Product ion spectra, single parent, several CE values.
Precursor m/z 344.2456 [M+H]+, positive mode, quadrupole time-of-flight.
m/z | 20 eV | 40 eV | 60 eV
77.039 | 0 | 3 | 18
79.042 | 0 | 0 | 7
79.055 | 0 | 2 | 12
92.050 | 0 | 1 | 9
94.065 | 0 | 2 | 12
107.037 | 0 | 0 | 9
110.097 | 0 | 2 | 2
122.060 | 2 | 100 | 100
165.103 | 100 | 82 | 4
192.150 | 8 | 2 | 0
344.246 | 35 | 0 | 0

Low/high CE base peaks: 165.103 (C9H13N2O+) / 122.060 (C7H8NO+).
Which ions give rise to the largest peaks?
165.103 C9H13N2O+, 122.060 C7H8NO+, 94.065 C6H8N+, 79.055 C6H7+, 77.039 C6H5+
Molecular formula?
C19H29N5O
Proposed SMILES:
c1(OC)cccc(CN(C)CC2CCCN(C)C2c2ccnn2C)n1
